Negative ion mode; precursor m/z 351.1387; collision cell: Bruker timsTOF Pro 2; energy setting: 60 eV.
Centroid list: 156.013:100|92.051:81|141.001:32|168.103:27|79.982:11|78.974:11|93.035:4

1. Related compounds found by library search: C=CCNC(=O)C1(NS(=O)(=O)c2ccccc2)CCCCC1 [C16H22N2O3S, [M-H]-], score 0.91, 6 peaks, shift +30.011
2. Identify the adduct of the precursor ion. [M-H]-
3. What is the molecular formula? C17H24N2O4S
4. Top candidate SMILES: O=C(O)C1CC2CCCCC2N1CCNS(=O)(=O)c1ccccc1
5. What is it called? 1-(2-benzenesulfonamidoethyl)-octahydro-1H-indole-2-carboxylic acid
